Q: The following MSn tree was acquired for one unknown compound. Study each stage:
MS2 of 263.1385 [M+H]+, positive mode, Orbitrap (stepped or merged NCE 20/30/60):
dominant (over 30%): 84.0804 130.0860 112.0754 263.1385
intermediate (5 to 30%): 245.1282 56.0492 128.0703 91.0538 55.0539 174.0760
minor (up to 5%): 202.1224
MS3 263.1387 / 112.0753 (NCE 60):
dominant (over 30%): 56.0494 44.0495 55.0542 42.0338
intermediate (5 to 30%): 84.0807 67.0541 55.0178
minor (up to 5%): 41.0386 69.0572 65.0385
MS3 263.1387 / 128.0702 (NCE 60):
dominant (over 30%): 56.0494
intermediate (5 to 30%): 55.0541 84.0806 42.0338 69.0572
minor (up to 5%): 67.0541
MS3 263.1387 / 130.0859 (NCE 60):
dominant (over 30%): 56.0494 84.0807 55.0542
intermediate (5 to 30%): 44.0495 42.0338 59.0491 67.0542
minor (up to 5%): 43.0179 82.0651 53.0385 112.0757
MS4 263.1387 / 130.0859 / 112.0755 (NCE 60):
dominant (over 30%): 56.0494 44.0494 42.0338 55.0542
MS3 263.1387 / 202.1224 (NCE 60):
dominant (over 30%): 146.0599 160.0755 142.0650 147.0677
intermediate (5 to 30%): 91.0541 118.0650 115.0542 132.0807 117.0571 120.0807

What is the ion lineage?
C14H19N2O3+, minus C8H9NO2 gives C6H10NO+
C14H19N2O3+, minus C8H9NO gives C6H10NO2+
C14H19N2O3+, minus C8H7NO gives C6H12NO2+, minus H2O gives C6H10NO+
C14H19N2O3+, minus CH3NO2 gives C13H16NO+
Q: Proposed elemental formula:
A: C14H18N2O3
Q: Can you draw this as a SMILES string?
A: Cc1cccc(NC(=O)N2CCCC(C(=O)O)C2)c1
